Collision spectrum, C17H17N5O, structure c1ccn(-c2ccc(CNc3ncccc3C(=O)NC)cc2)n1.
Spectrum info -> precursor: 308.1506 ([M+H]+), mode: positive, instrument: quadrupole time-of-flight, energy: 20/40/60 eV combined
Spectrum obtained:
idx	mass	RA
1	308.151	130
2	164.082	240
3	157.077	999
4	133.040	72
5	130.066	159
6	128.062	122
7	127.055	57
8	121.040	47
9	106.029	40
10	103.054	101
11	90.046	44
12	77.039	45
Collision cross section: 176.1
